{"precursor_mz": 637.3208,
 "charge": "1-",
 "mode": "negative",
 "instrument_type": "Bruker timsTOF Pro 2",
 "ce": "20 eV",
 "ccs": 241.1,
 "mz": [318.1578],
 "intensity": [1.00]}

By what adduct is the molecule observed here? [2M-H]-. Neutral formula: C15H21N5O3. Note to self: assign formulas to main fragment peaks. 318.1578 C15H20N5O3-. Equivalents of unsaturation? 8.
